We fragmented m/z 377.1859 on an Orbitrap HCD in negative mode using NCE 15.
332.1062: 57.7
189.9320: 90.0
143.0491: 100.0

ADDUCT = [M+Cl]-
CANDIDATE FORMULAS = C18H34N2S2 (+0.5 ppm), C18H26N6O (-0.9 ppm), C20H29F3O (-1.6 ppm); 13 CHNOPSFCl formulas within 5 ppm
FORMULA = C18H26N6O
RDBE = 9
GROUPS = amide; pyridine
SMILES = CCC(CC)C(=O)NCCNc1ccc(Nc2cccc(C)n2)nn1
